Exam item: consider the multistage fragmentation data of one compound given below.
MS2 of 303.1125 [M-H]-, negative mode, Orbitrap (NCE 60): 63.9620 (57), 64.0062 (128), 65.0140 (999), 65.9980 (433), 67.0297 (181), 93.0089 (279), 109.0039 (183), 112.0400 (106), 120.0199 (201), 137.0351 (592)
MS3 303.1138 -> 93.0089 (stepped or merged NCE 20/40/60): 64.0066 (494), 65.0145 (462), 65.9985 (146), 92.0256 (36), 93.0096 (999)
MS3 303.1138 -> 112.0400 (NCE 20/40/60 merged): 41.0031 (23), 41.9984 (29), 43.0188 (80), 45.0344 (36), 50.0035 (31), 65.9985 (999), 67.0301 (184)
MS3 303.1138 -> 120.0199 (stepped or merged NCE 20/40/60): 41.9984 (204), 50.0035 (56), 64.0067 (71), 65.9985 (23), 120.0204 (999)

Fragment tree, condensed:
C11H19N4O4S- -(C7H18N2O3S)-> C4HN2O-
Deduce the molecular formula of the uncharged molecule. C11H20N4O4S
Output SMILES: [nH]1ncc(C(=O)OCC)c1S(=O)(=O)NCCN(C)CC
